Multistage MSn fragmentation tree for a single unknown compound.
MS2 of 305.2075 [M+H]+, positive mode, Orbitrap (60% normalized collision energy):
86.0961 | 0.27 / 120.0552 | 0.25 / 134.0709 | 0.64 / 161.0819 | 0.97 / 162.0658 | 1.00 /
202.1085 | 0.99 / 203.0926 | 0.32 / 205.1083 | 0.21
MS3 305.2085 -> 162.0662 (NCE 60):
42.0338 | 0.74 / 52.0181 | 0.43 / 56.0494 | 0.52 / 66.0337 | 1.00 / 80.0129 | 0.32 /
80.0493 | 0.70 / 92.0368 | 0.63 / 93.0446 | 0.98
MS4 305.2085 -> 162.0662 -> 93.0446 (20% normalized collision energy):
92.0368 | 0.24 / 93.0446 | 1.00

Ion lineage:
C15H25N6O+ -(C7H17N3)-> C8H8N3O+ -(C3H3NO)-> C5H5N2+
{"formula": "C15H24N6O", "smiles": "Cc1nn(C)c(-n2ccnc2C)c1C(=O)NC(C)CN(C)C", "name": "N-[(2S)-1-(dimethylamino)propan-2-yl]-1,3-dimethyl-5-(2-methyl-1H-imidazol-1-yl)-1H-pyrazole-4-carboxamide"}
